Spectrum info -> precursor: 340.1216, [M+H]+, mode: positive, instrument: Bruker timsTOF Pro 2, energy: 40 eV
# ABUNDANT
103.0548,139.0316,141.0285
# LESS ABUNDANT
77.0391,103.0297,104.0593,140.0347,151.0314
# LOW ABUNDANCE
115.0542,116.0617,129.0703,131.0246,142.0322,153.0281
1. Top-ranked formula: C19H18ClN3O
2. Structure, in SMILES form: N#Cc1ccc(C(=O)N(CCc2ccc(Cl)cc2)CC2CC2)nc1
3. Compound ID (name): N-[2-(4-chlorophenyl)ethyl]-5-cyano-N-(cyclopropylmethyl)pyridine-2-carboxamide
